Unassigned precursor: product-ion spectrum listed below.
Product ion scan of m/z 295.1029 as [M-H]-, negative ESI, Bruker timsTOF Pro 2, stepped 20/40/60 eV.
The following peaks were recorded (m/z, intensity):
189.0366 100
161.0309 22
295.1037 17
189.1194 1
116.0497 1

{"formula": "C16H16N4S", "groups": "thioether; benzene ring; pyridine", "smiles": "Cc1ccc(-c2nnc(SC(C)c3cccnc3)[nH]2)cc1"}
